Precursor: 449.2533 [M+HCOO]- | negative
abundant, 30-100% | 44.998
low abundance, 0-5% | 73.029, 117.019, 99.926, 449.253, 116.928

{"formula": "C24H36O5", "fragments": "73.029 C3H5O2-, 44.998 CHO2-", "groups": "ester; lactone; alcohol", "smiles": "CCC(C)C(=O)OC1CC(C)C=C2C=CC(C)C(CCC3CC(O)CC(=O)O3)C21", "name": "lovastatin", "reported_from": "Aspergillus terreus, Monascus ruber, Monascus purpureus, Monascus pilosus and others", "instrument": "Orbitrap ID-X, MSn scans merged into one pseudo-MS2", "collision_energy": "stepped or merged NCE 15/20/40/60"}
